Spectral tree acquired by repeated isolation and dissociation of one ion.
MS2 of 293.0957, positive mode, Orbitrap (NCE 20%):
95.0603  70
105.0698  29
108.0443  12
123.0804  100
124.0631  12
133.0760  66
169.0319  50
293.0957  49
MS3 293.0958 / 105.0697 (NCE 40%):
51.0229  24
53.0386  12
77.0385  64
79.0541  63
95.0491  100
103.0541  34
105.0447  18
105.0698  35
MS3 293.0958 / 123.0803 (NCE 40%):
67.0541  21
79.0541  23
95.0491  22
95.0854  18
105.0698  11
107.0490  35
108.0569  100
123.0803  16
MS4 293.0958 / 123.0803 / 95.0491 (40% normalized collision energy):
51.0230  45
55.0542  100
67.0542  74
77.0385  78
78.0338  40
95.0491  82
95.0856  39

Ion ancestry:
C14H17N2O3S+, minus C6H8N2O3S gives C8H9+
Adduct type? [M+H]+. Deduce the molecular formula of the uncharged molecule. C14H16N2O3S. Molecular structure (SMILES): Cc1ccc(S(=O)(=O)Nc2nocc2C2CC2)cc1C.
